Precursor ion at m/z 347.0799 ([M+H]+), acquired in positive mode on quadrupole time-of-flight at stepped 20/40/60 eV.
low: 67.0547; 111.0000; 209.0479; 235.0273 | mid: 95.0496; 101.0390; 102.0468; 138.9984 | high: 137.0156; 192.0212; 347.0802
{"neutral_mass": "346.0720", "formula": "C17H15ClN2O4", "fragments": "235.0273 C11H8ClN2O2+; 192.0212 C10H7ClNO+; 95.0496 C6H7O+", "smiles": "O=C1OC2(CCCC2)C(=O)N1Cc1ncc(-c2cccc(Cl)c2)o1"}
